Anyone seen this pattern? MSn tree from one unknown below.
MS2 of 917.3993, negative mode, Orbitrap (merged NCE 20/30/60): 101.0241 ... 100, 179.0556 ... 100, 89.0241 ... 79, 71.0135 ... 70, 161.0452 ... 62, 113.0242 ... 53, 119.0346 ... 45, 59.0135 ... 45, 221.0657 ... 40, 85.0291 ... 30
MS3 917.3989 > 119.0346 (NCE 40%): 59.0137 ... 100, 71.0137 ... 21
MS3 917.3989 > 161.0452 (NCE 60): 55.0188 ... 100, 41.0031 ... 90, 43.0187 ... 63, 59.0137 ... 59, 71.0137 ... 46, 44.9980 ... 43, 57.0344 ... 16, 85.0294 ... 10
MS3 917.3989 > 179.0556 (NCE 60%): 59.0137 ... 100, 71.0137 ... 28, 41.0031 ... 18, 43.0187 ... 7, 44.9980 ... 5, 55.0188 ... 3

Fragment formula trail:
C43H65O21- -(C39H58O17)-> C4H7O4-
C43H65O21- -(C37H56O16)-> C6H9O5-
C43H65O21- -(C37H54O15)-> C6H11O6-
- Adduct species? [M+HCOO]-
- Neutral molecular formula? C42H64O19
- Which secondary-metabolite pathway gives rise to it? Terpenoids > Steroids > Cardenolides
- Translate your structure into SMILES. COC1C(O)C(OC2CCC3(C=O)C(CCC4C3CCC3(C)C(C5=CC(=O)OC5)CCC43O)C2)OC(C)C1OC1OC(COC2OC(CO)C(O)C(O)C2O)C(O)C(O)C1O
- Proper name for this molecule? Thevetin A
- Typical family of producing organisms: Apocynaceae
